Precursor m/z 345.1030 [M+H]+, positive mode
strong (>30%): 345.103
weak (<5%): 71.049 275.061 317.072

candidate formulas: C15H21ClN2O3S (-1.2 ppm), C14H10F2N8O (+3.4 ppm), C16H16F4N2S (-3.8 ppm), C15H19Cl2FN4 (-3.9 ppm); 47 CHNOPSFCl formulas within 5 ppm
formula: C15H21ClN2O3S
precursor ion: C15H22ClN2O3S+
fragments: 317.072 C13H18ClN2O3S+
smiles: O=S(=O)(c1cccc(Cl)c1)N1CCCN(C2CCOC2)CC1
instrument: Orbitrap ID-X
collision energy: 20% (normalized)
